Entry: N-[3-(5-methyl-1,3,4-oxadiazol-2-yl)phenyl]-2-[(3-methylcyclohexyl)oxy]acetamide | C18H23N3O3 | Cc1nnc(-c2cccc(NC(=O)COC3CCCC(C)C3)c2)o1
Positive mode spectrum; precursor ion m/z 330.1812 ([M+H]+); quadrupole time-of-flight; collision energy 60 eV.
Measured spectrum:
intense, > 30 %: [92.050 [C6H6N+]; 104.050 [C7H6N+]; 120.045 [C7H6NO+]; 132.045 [C8H6NO+]; 145.076; 150.056 [C8H8NO2+]; 176.082 [C9H10N3O+]; 178.050]
moderate, 5–30 %: [77.039 [C6H5+]; 94.065 [C6H8N+]; 118.053 [C7H6N2+]; 119.060 [C7H7N2+]; 133.076 [C8H9N2+]; 134.072 [C7H8N3+]; 146.074 [C8H8N3+]; 188.083 [C10H10N3O+]]
Collision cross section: 192.6
